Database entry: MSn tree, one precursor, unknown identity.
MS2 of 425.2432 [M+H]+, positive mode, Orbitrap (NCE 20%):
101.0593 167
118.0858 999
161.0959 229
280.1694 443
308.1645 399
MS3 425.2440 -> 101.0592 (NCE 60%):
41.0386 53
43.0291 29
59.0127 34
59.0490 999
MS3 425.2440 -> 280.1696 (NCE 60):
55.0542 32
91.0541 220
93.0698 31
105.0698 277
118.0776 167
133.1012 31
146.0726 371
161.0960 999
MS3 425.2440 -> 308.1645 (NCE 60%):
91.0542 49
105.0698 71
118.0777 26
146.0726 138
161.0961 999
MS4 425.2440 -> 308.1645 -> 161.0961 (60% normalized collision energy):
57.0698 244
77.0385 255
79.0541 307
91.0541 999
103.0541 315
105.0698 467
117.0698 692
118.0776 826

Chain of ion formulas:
C25H33N2O4+ -(C20H24N2O2)-> C5H9O2+
C25H33N2O4+ -(C6H11NO3)-> C19H22NO+
C25H33N2O4+ -(C5H11NO2)-> C20H22NO2+ -(C9H9NO)-> C11H13O+
What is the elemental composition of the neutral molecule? C25H32N2O4. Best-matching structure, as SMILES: COC(=O)CCCNC(=O)C(Cc1ccccc1)NC(=O)c1ccc(C(C)(C)C)cc1.
